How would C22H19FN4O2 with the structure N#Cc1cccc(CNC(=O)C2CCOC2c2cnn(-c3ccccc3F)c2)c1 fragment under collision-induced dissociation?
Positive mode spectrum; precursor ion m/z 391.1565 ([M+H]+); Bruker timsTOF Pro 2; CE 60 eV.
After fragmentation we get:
89.039|131 = C7H5+
94.065|61
95.030|71 = C6H4F+
102.034|23 = C7H4N+
116.050|1000 = C8H6N+
122.041|202
148.055|25
163.067|40 = C9H8FN2+
168.080|39
174.072|59
175.068|35 = C10H8FN2+
182.080|24
199.065|36
200.075|43 = C12H9FN2+
201.082|43 = C12H10FN2+
213.082|33 = C13H10FN2+
